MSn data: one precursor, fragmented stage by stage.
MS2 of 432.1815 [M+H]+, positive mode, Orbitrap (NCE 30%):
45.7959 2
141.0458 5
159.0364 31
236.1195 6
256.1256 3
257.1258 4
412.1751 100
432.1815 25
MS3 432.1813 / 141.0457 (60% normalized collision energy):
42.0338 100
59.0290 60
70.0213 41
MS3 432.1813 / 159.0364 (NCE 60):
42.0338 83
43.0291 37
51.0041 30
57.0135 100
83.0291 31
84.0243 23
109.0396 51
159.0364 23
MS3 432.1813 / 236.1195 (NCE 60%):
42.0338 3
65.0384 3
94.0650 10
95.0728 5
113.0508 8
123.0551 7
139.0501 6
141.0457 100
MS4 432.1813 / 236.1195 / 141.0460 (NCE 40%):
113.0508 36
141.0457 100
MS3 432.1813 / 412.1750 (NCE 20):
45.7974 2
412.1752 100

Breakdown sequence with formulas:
C19H23F5N5O+, minus C13H17F4N3 gives C6H6FN2O+
C19H23F5N5O+, minus C13H18F3N3 gives C6H5F2N2O+
C19H23F5N5O+, minus C7H8F4N2 gives C12H15FN3O+, minus C6H9N gives C6H6FN2O+
C19H23F5N5O+, minus FH gives C19H22F4N5O+
{"formula": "C19H22F5N5O", "smiles": "CN(CC1CCN(C(=O)c2cn(C)nc2C(F)F)CC1)c1cc(C(F)(F)F)ccn1"}
